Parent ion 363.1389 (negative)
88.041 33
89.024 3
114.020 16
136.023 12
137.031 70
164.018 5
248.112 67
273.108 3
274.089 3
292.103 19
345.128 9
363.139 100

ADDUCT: [M-H]-
NEUTRAL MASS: 364.1457
FORMULA: C18H24N2O4S
PRECURSOR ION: C18H23N2O4S-
SMILES: C1CCC(C(=O)Nc2sc3c(c2C(=O)OC(C)C(N)=O)CCC3)CC1
INSTRUMENT: Bruker timsTOF Pro 2
COLLISION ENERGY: 20/40/60 eV combined
CCS: 190.0
